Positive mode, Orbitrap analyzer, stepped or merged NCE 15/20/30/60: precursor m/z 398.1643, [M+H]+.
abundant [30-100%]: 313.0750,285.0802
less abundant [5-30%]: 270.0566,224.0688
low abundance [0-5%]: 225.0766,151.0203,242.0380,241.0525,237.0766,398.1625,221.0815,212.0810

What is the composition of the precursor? C20H24N5O2S+. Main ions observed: 313.0750 C15H13N4O2S+, 285.0802 C14H13N4OS+, 225.0766 C12H9N4O+. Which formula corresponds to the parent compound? C20H23N5O2S. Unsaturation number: 12. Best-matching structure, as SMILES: COc1ccccc1-n1ncc2c(C)nnc(SCC(=O)N3CCCCC3)c21.
